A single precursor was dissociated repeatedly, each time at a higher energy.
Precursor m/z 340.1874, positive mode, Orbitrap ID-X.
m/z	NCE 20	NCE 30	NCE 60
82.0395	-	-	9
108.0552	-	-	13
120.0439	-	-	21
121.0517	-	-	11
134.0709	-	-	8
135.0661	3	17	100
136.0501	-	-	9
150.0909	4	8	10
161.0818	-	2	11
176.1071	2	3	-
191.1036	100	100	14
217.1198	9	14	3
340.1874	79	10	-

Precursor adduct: [M+H]+. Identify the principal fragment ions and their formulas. 217.1198 C10H13N6+; 191.1036 C8H11N6+; 150.0909 C9H12NO+; 120.0439 C7H6NO+. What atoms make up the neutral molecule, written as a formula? C17H21N7O. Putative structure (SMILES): CCn1nnc2c(N3CCN(c4ccccc4OC)CC3)ncnc21.
